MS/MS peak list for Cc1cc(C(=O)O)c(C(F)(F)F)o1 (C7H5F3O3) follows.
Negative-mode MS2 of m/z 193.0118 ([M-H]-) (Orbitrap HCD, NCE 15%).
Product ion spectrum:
         m/z       height        label
    109.0098           54      C6H2FO-
    129.0161           56     C6H3F2O-
    149.0223          999     C6H4F3O-
